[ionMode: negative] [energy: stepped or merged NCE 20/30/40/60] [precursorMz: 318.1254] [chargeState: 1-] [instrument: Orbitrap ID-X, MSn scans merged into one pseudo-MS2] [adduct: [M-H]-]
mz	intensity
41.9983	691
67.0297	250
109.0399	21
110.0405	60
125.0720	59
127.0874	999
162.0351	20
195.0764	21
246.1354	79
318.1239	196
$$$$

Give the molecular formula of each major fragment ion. 127.0874 C6H11N2O-, 67.0297 C3H3N2-, 41.9983 CNO-. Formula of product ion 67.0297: C3H3N2-. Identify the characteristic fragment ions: 41.9983 = cyanate. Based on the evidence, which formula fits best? C16H18FN3O3. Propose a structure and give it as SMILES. NC(=O)C1CCN(C2CC(=O)N(c3cccc(F)c3)C2=O)CC1.
